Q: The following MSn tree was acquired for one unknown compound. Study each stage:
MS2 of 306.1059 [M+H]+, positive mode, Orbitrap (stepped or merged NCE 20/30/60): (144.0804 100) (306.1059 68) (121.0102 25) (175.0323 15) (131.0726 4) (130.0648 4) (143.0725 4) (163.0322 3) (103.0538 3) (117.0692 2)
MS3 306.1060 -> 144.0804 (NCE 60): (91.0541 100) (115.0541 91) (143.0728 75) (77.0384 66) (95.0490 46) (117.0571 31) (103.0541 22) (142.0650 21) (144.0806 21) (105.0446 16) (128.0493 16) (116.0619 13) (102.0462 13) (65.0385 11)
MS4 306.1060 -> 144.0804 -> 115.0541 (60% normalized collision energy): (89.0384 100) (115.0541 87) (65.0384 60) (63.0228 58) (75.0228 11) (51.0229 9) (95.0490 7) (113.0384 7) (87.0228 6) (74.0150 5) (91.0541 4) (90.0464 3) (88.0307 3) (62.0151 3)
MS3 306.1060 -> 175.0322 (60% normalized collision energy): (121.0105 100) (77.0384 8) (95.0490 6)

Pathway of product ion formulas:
C18H16N3S+ -(C8H6N2S)-> C10H10N+ -(CH3N)-> C9H7+
C18H16N3S+ -(C9H9N)-> C9H7N2S+
FORMULA: C18H15N3S
SMILES: Cc1cc2ccccc2n1Cc1nnc(-c2ccccc2)s1
